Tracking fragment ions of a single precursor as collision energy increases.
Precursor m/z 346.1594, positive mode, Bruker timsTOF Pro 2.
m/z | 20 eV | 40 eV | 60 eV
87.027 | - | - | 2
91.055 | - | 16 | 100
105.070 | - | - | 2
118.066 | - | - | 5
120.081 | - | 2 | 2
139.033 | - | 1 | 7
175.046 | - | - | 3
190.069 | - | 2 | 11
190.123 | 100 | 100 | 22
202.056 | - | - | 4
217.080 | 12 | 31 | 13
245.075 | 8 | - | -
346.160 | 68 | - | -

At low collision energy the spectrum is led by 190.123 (C12H16NO+); at high energy, 91.055 (C7H7+) takes over.
ADDUCT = [M+H]+
FRAGMENTS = 217.080 C12H13N2S+, 190.123 C12H16NO+, 91.055 C7H7+
FORMULA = C18H23N3O2S
SMILES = CCc1cnc(NC(=O)C(c2ccccc2)N2CCC(O)CC2)s1
